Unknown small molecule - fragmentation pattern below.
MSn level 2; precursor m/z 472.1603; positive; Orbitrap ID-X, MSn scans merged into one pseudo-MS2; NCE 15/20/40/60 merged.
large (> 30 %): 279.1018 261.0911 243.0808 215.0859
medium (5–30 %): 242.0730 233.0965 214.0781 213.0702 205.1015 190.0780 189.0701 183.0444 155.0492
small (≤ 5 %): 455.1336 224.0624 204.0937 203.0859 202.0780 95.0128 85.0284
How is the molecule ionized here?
[M+NH4]+
Enter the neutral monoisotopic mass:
454.1264
Calculated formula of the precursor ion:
C24H26NO9+
Identify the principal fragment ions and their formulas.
279.1018 C18H15O3+; 261.0911 C18H13O2+; 243.0808 C18H11O+; 215.0859 C17H11+; 213.0702 C17H9+
Peak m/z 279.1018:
C18H15O3+
Determine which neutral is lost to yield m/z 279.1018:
C6H11NO6
So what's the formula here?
C24H22O9
What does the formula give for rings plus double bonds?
14
Ontology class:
Benzenoids > Benzene and substituted derivatives > Terphenyls
Which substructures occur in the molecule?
carboxylic acid, phenol, alcohol, glycoside, benzene ring
Best-matching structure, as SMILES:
C1(Oc2c(-c3ccccc3)cc(O)c(-c3ccccc3)c2O)OC(C(=O)O)C(O)C(O)C1O
What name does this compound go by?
Echoside C
